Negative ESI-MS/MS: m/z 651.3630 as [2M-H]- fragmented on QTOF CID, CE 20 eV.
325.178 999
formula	C17H22N6O
fragments	325.178 C17H21N6O-
rdbe	10
